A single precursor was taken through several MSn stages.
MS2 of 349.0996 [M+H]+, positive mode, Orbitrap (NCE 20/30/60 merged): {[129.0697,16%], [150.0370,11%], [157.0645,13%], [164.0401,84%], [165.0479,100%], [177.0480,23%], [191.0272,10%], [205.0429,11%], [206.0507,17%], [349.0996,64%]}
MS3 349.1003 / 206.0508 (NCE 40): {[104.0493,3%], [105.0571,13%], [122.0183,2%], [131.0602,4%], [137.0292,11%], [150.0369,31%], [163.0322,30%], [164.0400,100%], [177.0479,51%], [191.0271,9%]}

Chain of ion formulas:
C20H17N2O2S+, minus C10H7O gives C10H10N2OS+
Formula	C20H16N2O2S
Smiles	Cc1ccc2nc(NC(=O)COc3cccc4ccccc34)sc2c1
